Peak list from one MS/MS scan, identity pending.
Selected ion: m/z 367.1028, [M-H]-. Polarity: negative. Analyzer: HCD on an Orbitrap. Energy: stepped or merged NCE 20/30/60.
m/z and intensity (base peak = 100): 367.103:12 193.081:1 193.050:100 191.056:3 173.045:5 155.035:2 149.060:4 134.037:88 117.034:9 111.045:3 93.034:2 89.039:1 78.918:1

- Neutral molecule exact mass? 368.1107
- Formula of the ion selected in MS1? C17H19O9-
- Exercise: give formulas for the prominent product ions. 193.050 C10H9O4-; 173.045 C7H9O5-; 149.060 C9H9O2-; 134.037 C8H6O2-; 117.034 C8H5O-
- Calculated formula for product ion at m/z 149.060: C9H9O2-
- If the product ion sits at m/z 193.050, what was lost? C7H10O5
- Which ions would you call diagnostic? 191.056 = quinate
- From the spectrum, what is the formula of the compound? C17H20O9
- What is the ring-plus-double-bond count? 8
- To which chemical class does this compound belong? Alcohols and polyols
- Origin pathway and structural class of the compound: Shikimates and Phenylpropanoids / Phenylpropanoids (C6-C3)
- functional_groups: carboxylic acid, ester, phenol, alcohol, methoxy, benzene ring
- Give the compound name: 3-Feruloylquinic acid
- Top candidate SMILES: COc1cc(C=CC(=O)OC2CC(O)(C(=O)O)CC(O)C2O)ccc1O
- Known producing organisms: Coffea canephora, Artemisia annua, Prunus cerasus and others
